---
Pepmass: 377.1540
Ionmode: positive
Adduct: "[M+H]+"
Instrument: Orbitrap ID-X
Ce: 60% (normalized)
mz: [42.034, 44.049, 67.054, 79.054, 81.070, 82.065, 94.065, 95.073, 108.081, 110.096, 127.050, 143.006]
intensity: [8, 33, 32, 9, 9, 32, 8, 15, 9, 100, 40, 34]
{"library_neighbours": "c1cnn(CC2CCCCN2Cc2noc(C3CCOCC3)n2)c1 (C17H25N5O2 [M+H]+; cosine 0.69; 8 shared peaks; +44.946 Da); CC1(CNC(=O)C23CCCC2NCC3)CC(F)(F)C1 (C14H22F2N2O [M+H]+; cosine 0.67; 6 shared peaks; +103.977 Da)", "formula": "C19H22ClFN4O", "precursor_ion": "C19H23ClFN4O+", "fragments": "143.006 C7H5ClF+; 110.096 C7H12N+; 44.049 C2H6N+", "smiles": "CN1CC2C(C1)C2CN(Cc1ccc(F)c(Cl)c1)C(=O)c1cn(C)cn1"}
